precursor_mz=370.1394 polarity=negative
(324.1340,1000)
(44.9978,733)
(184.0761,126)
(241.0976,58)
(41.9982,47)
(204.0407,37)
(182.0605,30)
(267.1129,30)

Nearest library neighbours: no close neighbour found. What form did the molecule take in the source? [M+HCOO]-. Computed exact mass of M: 325.1426. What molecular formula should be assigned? C18H19N3O3. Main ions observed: 324.1340 C18H18N3O3-, 241.0976 C14H13N2O2-, 184.0761 C12H10NO-. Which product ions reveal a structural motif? 41.9982 = cyanate. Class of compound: Pyridinecarboxylic acids and derivatives. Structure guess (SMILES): c1(C(=O)NC)cc(C(=O)NC2CC2)cn(Cc2ccccc2)c1=O. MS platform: Orbitrap ID-X. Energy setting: merged NCE 15/20/60.
